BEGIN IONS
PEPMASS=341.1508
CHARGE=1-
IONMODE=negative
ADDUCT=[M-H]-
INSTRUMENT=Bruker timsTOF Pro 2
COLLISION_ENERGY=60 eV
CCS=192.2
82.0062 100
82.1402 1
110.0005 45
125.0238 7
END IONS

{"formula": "C19H22N2O4", "smiles": "COc1coc(C(=O)NC2CN(Cc3ccccc3)CC2C)cc1=O"}
